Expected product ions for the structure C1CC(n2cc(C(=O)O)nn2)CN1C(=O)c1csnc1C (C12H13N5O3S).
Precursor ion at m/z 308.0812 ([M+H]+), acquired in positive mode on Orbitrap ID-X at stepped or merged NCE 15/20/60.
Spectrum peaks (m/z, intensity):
126.001 (100.0)[C5H4NOS+] 56.979 (19.0) 84.974 (17.4) 264.091 (15.9)[C11H14N5OS+] 195.059 (8.8)[C9H11N2OS+] 70.065 (5.6)[C4H8N+] 68.049 (3.3)[C4H6N+] 86.990 (2.7) 308.081 (2.6)[C12H14N5O3S+] 98.096 (2.6) 42.034 (2.4)[C2H4N+] 128.016 (2.3)[C5H6NOS+]
